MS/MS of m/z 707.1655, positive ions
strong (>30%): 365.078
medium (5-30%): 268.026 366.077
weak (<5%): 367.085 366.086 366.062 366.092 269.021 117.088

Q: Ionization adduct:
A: [2M+Na]+
Q: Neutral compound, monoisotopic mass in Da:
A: 342.0886
Q: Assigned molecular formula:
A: C14H18N2O6S
Q: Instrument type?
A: Bruker timsTOF Pro 2
Q: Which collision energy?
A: 20/40/60 eV combined
Q: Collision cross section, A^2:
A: 255.0
